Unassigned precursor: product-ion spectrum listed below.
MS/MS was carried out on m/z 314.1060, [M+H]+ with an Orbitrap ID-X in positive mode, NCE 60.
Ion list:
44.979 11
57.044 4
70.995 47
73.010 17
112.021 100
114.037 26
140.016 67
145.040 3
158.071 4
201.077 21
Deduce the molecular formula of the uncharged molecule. C15H15N5OS. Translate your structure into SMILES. Cc1nc(-c2cccc(NC(=O)c3sc(C)nc3C)c2)n[nH]1.
